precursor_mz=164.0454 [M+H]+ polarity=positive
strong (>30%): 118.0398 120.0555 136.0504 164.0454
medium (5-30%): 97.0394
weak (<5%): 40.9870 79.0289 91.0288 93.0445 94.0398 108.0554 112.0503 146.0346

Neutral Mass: 163.0382
Candidate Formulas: C7H5N3O2 (-0.3 ppm)
Formula: C7H5N3O2
Precursor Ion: C7H6N3O2+
Smiles: O=C(O)c1cnc2nccn2c1
Name: IMIDAZO[1,2-A]PYRIMIDINE-6-CARBOXYLIC ACID
Instrument: Orbitrap ID-X
Collision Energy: NCE 45
